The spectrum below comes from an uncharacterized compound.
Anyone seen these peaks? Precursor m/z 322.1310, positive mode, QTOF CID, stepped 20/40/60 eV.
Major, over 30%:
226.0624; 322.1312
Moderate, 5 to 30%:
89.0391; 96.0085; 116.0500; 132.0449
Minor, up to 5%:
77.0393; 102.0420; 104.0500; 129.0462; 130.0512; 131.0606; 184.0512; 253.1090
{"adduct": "[M+H]+", "formula": "C17H15N5O2", "smiles": "Cc1cc(C)n(Cc2cccc(-c3noc(-c4ccon4)n3)c2)n1"}
